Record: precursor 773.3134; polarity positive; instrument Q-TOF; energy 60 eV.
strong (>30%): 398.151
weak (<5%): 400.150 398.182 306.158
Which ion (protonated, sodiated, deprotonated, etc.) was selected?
[2M+Na]+
Formula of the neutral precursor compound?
C19H25N3O3S
Groups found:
amide, aniline nitrogen, sulfonamide, benzene ring
What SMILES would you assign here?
CC(NC(=O)c1cccn1C(C)C)c1ccc(N2CCCS2(=O)=O)cc1
